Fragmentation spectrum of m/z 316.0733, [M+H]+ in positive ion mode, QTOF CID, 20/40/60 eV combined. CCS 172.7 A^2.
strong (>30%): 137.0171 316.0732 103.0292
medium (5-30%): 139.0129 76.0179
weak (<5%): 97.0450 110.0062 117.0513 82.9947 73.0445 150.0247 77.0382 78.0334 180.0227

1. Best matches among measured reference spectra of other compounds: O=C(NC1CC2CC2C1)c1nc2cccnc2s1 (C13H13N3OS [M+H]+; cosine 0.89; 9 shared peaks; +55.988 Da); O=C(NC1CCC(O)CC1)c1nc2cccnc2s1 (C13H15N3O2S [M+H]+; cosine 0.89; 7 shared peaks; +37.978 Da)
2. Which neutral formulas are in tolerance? C7H12ClF2N7O3 (+0.6 ppm), C13H12F3N3OS (+2.2 ppm), C15H10F5NO (-7.1 ppm); 64 CHNOPSFCl formulas within 10 ppm
3. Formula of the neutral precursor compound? C13H12F3N3OS
4. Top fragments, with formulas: 137.0171 C6H5N2S+; 97.0450 C6H6F+
5. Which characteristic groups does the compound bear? amide; pyridine; thiazole; trifluoromethyl
6. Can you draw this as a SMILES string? n1c(C(=O)NC(C)(C2CC2)C(F)(F)F)sc2ncccc12
